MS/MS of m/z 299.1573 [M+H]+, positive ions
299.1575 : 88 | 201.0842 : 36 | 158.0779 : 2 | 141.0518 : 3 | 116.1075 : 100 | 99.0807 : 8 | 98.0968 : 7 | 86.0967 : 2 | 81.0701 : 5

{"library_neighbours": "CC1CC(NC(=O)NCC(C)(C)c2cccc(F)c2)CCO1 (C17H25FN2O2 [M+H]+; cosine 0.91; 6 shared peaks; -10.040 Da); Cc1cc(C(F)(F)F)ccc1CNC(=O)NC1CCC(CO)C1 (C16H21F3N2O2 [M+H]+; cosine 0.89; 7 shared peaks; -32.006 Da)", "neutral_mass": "298.1493", "candidate_formulas": "C16H24FO2P (+0.8 ppm), C15H20F2N2O2 (+2.5 ppm), C14H25ClF2O2 (-3.7 ppm), C17H27ClS (-7.3 ppm); 25 CHNOPSFCl formulas within 10 ppm", "formula": "C15H20F2N2O2", "smiles": "c1(C(F)F)ccc(CNC(=O)NC2CCOC2(C)C)cc1", "instrument": "Bruker timsTOF Pro 2", "collision_energy": "20 eV", "ccs": "167.0"}
